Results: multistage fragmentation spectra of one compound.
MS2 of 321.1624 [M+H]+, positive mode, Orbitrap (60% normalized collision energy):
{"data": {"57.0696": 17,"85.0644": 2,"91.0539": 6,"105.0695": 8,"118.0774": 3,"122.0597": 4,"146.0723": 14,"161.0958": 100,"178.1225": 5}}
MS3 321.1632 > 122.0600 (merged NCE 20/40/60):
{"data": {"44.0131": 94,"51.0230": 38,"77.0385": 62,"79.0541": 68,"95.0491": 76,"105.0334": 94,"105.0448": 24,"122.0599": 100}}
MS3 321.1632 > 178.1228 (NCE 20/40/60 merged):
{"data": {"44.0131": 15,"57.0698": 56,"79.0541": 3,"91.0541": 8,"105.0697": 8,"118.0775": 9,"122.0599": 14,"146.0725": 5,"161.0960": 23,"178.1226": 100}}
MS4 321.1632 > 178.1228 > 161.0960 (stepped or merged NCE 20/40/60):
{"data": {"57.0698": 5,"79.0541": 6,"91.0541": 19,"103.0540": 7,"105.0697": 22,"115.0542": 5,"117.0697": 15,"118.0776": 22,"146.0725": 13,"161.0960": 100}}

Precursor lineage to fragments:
C17H25N2O2S+ -(C10H17NOS)-> C7H8NO+
C17H25N2O2S+ -(C6H9NOS)-> C11H16NO+ -(H3N)-> C11H13O+
Formula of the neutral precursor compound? C17H24N2O2S
Resolved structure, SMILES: CC(C)(C)c1ccc(C(=O)NC(=S)NCC2CCCO2)cc1
